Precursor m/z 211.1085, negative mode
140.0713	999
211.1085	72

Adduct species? [M-H]-
Molecular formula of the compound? C10H16N2O3
Determine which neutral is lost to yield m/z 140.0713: C3H5NO
Structure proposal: CCNC(=O)N1C2CCC(C2)C1C(=O)O
MS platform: Orbitrap ID-X, MSn scans merged into one pseudo-MS2
Collision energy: NCE 15/20/40/60 merged
